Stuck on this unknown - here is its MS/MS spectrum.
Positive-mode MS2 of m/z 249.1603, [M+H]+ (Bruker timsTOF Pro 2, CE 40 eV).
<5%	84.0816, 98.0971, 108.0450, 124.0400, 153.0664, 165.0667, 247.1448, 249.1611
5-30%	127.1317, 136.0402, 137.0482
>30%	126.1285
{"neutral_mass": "248.1525", "precursor_ion": "C14H21N2O2+", "fragments": "137.0482 C7H7NO2+; 136.0402 C7H6NO2+; 126.1285 C8H16N+; 124.0400 C6H6NO2+; 84.0816 C5H10N+", "formula": "C14H20N2O2", "rdbe": "6", "groups": "carboxylic acid; tertiary amine; pyridine", "smiles": "CC1CCCCN(Cc2ccc(C(=O)O)cn2)C1"}
